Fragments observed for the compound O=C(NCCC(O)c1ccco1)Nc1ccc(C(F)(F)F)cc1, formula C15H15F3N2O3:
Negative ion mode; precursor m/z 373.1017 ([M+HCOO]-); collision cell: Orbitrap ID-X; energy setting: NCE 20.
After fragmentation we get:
peak_mz RA ion
44.014 33 CH2NO-
160.037 999
166.050 83
327.095 113 C15H14F3N2O3-
